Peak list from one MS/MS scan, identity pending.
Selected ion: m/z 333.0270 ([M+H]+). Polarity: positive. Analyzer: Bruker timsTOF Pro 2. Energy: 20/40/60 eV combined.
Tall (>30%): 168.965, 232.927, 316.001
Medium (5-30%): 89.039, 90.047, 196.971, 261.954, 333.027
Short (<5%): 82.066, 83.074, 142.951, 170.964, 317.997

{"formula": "C12H17BrN2O2S", "smiles": "Cc1cc(S(=O)(=O)N2CCCC(N)C2)ccc1Br"}
